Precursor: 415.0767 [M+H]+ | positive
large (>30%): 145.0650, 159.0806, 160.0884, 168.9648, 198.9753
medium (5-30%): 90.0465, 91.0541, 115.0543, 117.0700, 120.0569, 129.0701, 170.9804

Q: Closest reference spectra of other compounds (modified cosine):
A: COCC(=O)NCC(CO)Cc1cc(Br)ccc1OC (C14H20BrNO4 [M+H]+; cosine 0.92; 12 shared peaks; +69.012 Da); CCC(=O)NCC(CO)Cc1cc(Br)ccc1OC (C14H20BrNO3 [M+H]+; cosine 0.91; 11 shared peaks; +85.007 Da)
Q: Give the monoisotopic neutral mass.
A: 414.0691
Q: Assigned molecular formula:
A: C19H19BrN4O2
Q: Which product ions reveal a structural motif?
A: 91.0541 = benzyl/tropylium
Q: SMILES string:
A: COc1ccc(Br)cc1C1CCCN1Cc1nc(-c2ccccn2)no1
Q: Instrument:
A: Bruker timsTOF Pro 2
Q: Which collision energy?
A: 60 eV
Q: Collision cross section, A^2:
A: 188.9
